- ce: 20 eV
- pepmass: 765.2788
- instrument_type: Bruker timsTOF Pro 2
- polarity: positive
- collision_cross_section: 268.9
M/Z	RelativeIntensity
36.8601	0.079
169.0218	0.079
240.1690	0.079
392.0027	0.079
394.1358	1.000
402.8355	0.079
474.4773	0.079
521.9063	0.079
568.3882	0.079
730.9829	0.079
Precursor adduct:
[2M+Na]+
Molecular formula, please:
C17H20F3N3O3
Predicted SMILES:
COCC1(C)CCN(C(=O)c2ccc3c(c2)[nH]c(=O)n3CC(F)(F)F)C1
